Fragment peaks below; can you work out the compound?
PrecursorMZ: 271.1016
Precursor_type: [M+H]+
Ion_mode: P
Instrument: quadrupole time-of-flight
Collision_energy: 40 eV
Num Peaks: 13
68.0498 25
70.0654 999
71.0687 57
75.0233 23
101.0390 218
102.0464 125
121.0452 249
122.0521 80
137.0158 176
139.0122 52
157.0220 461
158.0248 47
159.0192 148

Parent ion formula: C13H17ClFN2O+. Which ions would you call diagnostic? 70.0654 = pyrrolinium (proline/pyrrolidine immonium). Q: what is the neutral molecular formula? C13H16ClFN2O. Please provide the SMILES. CC(NC(=O)C1CCCN1)c1ccc(Cl)c(F)c1.
